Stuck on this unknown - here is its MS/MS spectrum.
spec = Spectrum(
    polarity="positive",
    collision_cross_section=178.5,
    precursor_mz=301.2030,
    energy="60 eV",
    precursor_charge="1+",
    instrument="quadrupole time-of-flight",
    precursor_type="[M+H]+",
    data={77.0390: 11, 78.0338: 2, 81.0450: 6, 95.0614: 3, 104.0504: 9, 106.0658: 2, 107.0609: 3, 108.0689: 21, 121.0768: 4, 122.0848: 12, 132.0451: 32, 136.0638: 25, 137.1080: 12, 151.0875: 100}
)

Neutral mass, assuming [M+H]+: 301.2030 - 1.0073 = 300.1957 Da.
The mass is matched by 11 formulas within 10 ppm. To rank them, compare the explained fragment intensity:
C17H24N4O +2.4 ppm, 100%
C14H25FN4O2 -1.4 ppm, 83%
C15H29N2O2P -3.1 ppm, 83%
C14H28N4OS -8.9 ppm, 83%
Assigned: C17H24N4O; ppm error +2.4; rings + double bonds 8.
Annotated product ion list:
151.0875 C8H11N2O+, loss of C9H14N2
136.0638 C7H8N2O+, loss of C10H17N2
132.0451 C8H6NO+, loss of C9H19N3
122.0848 C7H10N2+, loss of C10H15N2O
108.0689 C6H8N2+, loss of C11H17N2O
ID: CCNCc1ccccc1NC(=O)c1cc(C(C)C)n(C)n1  FORMULA: C17H24N4O
